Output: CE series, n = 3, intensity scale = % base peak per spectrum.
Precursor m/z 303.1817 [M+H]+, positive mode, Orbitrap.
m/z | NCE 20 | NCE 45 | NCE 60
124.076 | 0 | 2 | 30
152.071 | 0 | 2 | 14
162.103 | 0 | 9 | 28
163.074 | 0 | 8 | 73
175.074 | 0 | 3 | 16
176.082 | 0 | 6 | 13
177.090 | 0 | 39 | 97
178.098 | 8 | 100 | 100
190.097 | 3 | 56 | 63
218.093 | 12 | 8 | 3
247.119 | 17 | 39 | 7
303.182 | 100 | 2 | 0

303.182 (C16H23N4O2+) is most intense at low collision energy but is overtaken by 178.098 (C9H12N3O+) at high collision energy.
{"fragments": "247.119 C12H15N4O2+, 218.093 C11H12N3O2+, 190.097 C10H12N3O+, 178.098 C9H12N3O+, 177.090 C9H11N3O+, 176.082 C9H10N3O+, 163.074 C8H9N3O+, 162.103 C9H12N3+", "formula": "C16H22N4O2", "smiles": "C1(C)(C)CCN1C(=O)COc1nn(C)c2nc(C)cc(C)c12"}
